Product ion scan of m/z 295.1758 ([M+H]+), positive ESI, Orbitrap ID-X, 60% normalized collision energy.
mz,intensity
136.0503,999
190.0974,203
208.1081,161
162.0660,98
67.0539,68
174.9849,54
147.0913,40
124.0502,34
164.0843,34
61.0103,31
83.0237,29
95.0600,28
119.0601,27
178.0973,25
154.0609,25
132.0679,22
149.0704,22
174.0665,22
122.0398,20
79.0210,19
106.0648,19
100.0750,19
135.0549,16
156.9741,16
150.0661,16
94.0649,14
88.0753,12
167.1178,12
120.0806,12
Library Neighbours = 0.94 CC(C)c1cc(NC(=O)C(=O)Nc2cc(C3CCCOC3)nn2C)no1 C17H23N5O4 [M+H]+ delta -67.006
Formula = C14H22N4O3
Precursor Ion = C14H23N4O3+
Fragments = 208.1081 C10H14N3O2+, 190.0974 C10H12N3O+, 162.0660 C8H8N3O+, 136.0503 C6H6N3O+, 67.0539 C5H7+
Groups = urea; pyrazole
Smiles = Cn1nc(C2CCCOC2)cc1NC(=O)N1CCCCO1
